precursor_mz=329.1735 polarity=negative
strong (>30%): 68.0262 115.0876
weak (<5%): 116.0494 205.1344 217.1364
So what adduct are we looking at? [M-H]-. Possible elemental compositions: C16H22N6O2 (+1.1 ppm), C18H28F2OS (-6.4 ppm), C9H27FN8S2 (+7.2 ppm), C16H27FN2O2S (+9.2 ppm); 36 CHNOPSFCl formulas within 10 ppm. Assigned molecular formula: C16H22N6O2. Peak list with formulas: 116.0494 C8H6N-; 115.0876 C5H11N2O-; 68.0262 C2H2N3-. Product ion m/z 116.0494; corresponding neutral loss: C8H15N5O2. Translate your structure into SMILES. CC(C)C(NC(N)=O)C(=O)NCc1ccccc1Cn1cncn1. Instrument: Bruker timsTOF Pro 2. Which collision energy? 40 eV. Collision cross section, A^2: 179.3.
